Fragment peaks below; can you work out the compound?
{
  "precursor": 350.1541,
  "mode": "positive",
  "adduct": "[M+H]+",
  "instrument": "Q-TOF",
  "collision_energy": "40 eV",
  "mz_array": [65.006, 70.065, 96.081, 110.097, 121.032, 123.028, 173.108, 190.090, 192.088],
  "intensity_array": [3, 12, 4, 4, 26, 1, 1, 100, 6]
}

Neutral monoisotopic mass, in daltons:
349.1460
Best-matching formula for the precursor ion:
C17H24N3O3S+
What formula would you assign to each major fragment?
190.090 C8H16NO2S+, 121.032 C4H9O2S+, 70.065 C4H8N+
Looking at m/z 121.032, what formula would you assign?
C4H9O2S+
m/z 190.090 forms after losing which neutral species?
C9H8N2O
Top-ranked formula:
C17H23N3O3S
In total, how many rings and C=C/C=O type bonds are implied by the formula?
8
Which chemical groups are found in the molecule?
sulfone; tertiary amine; benzene ring
Predicted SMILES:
Cc1ccc(-c2noc(CN(C(C)CS(C)(=O)=O)C3CC3)n2)cc1
